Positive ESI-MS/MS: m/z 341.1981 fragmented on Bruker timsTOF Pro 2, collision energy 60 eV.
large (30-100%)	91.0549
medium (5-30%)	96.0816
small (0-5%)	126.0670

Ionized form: [M+H]+. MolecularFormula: C19H24N4O2. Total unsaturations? 10. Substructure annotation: amide; tertiary amine; benzene ring; piperidine. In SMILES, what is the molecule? n1(C)ccnc(NC(=O)C2(C)CCN(Cc3ccccc3)CC2)c1=O.
